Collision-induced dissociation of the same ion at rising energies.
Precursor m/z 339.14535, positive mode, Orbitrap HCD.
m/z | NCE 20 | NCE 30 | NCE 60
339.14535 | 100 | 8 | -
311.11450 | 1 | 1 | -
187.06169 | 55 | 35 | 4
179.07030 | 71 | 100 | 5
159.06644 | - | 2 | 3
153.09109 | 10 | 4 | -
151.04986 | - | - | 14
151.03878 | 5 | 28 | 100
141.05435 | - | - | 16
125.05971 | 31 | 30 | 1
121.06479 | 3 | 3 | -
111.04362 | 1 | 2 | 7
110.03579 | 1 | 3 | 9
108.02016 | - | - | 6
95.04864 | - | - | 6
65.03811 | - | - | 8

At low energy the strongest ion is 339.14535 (C18H19N4O3+), but at high energy 151.03878 (C8H7O3+) outgrows it.
What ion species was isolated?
[M+H]+
Product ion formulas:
187.06169 C9H7N4O+; 179.07030 C10H11O3+; 151.03878 C8H7O3+; 125.05971 C7H9O2+
What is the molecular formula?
C18H18N4O3
Q: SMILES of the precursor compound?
CCOc1ccc(C(=O)Nc2cccc(-c3ncn[nH]3)c2)cc1OC
